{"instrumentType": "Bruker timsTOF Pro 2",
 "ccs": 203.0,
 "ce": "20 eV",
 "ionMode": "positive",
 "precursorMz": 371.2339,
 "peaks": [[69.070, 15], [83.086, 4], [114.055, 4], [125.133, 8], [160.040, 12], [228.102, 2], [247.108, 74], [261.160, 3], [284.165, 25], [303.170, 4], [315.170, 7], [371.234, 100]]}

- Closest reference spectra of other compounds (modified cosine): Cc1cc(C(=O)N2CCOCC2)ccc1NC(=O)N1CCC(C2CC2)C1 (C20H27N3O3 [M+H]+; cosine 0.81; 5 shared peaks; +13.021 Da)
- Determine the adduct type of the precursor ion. [M+H]+
- Which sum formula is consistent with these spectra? C22H30N2O3
- Top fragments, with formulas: 284.165 C18H22NO2+, 247.108 C13H15N2O3+, 160.040 C9H6NO2+, 125.133 C9H17+, 69.070 C5H9+
- What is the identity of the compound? 2,2-dimethyl-N-[2-methyl-3-(morpholine-4-carbonyl)phenyl]-3-(2-methylprop-1-en-1-yl)cyclopropane-1-carboxamide
- Structural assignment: CC(C)=CC1C(C(=O)Nc2cccc(C(=O)N3CCOCC3)c2C)C1(C)C
